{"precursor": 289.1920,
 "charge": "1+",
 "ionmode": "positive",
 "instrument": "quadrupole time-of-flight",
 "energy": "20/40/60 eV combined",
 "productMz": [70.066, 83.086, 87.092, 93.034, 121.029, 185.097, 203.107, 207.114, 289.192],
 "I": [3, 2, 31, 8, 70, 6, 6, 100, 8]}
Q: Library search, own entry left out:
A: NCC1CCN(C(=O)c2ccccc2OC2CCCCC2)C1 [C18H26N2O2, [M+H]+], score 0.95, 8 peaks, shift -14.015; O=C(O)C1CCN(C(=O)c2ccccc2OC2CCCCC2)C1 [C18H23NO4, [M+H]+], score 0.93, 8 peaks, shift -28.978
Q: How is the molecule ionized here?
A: [M+H]+
Q: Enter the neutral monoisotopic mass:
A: 288.1838
Q: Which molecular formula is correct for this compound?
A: C17H24N2O2
Q: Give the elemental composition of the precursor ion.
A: C17H25N2O2+
Q: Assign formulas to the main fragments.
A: 207.114 C11H15N2O2+, 203.107 C13H15O2+, 121.029 C7H5O2+, 93.034 C6H5O+, 87.092 C4H11N2+
Q: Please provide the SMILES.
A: NC1CCN(C(=O)c2ccccc2OC2CCCCC2)C1
